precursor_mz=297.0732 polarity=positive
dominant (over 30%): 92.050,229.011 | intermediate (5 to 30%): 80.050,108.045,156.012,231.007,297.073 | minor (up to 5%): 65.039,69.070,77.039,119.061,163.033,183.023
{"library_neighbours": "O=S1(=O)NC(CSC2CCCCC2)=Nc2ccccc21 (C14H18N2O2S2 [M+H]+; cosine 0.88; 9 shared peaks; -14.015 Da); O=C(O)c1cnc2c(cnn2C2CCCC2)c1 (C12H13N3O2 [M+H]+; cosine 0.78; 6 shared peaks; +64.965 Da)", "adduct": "[M+H]+", "formula": "C13H16N2O2S2", "fragments": "229.011 C8H9N2O2S2+; 156.012 C6H6NO2S+; 119.061 C7H7N2+", "diagnostic_ions": "77.039 = phenyl", "name": "3-[(cyclopentylsulfanyl)methyl]-2H-1lambda6,2,4-benzothiadiazine-1,1-dione", "smiles": "O=S1(=O)NC(CSC2CCCC2)=Nc2ccccc21", "instrument": "Bruker timsTOF Pro 2", "collision_energy": "20/40/60 eV combined", "ccs": "165.9"}
